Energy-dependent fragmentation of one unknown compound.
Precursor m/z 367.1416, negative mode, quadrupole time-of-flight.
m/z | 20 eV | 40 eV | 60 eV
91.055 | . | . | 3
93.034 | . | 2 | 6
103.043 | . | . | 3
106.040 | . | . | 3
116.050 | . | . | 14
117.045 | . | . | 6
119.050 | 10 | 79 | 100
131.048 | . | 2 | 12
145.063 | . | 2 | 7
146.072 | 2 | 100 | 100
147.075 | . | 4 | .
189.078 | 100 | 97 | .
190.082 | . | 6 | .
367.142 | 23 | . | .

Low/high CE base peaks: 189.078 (C9H9N4O-) / 119.050 (C8H7O-).
Which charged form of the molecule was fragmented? [M-H]-. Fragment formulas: 189.078 C9H9N4O-; 146.072 C8H8N3-; 131.048 C9H7O-; 119.050 C8H7O-; 116.050 C8H6N-. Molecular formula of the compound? C19H20N4O4. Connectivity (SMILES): Cc1cc2ncc(C(=O)NC(C)c3ccc(OCC(=O)O)cc3)c(C)n2n1.
